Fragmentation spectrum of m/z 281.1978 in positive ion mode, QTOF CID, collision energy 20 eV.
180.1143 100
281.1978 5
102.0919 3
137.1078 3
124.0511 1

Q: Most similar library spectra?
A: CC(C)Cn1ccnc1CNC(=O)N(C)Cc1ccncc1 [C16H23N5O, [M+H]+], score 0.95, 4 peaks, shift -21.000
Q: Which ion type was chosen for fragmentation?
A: [M+H]+
Q: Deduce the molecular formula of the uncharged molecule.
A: C14H24N4O2
Q: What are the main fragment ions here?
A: 180.1143 C9H14N3O+; 137.1078 C8H13N2+; 102.0919 C5H12NO+
Q: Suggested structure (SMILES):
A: CC(C)Cn1ccnc1CNC(=O)N1CCCC(O)C1
